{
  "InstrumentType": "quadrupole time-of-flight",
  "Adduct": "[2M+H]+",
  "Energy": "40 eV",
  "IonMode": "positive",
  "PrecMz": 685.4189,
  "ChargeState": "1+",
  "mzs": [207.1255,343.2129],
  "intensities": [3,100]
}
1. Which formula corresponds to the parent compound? C19H26N4O2
2. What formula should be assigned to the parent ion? C38H53N8O4+
3. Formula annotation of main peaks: 343.2129 C19H27N4O2+
4. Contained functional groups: amide; benzene ring; piperidine
5. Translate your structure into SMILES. CC(C)c1cccc(OCC(=O)N2CCC(c3nncn3C)CC2)c1
